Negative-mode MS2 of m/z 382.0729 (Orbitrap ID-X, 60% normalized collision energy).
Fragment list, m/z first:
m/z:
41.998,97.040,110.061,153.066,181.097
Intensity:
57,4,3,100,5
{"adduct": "[M-H]-", "candidate_formulas": "C17H19Cl2N3O3 (-0.4 ppm), C13H23Cl2F3NO2P (+1.6 ppm), C13H17ClF3N5OS (+1.9 ppm), C11H13F4N7O2S (+3.7 ppm), C15H17N3O7S (+3.8 ppm); 77 CHNOPSFCl formulas within 5 ppm", "formula": "C17H19Cl2N3O3", "fragments": "181.097 C9H13N2O2-; 153.066 C7H9N2O2-; 97.040 C4H5N2O-; 41.998 CNO-", "groups": "amide; imide; urea; benzene ring; aryl chloride", "smiles": "N1C(=O)N(C(C)C(=O)NCc2ccc(Cl)cc2Cl)C(=O)C12CCCC2", "name": "N-[(2,4-dichlorophenyl)methyl]-2-{2,4-dioxo-1,3-diazaspiro[4.4]nonan-3-yl}propanamide"}
